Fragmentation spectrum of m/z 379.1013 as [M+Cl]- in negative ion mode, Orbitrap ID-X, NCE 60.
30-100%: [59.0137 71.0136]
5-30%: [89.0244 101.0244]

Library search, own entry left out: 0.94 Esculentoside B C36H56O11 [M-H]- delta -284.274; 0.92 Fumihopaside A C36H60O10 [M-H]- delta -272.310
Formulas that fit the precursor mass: C12H24O11 (+0.1 ppm), C14H27ClFO4P (-0.2 ppm), C10H20N10S2 (+1.5 ppm), C22H17FN2O (-1.7 ppm), C18H26Cl2O2 (+2.7 ppm); 33 CHNOPSFCl formulas within 5 ppm
Determine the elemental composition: C12H24O11
Product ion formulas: 101.0244 C4H5O3-, 89.0244 C3H5O3-, 71.0136 C3H3O2-, 59.0137 C2H3O2-
Assign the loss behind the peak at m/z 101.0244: C8H19ClO8
Any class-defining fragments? 59.0137 = acetate or sugar cross-ring ion
State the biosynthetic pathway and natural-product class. Carbohydrates > Saccharides > Disaccharides
What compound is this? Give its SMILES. OCC(O)C(O)C(OC1OC(CO)C(O)C(O)C1O)C(O)CO
Source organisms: Helianthus annuus
